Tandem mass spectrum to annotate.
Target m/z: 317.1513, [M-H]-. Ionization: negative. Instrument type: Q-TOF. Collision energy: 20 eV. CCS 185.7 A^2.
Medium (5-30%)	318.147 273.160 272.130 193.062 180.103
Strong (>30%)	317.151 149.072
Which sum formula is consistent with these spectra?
C17H22N2O4
Annotation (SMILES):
O=C(CCC1CCCC1)NCC(=O)Nc1cccc(C(=O)O)c1
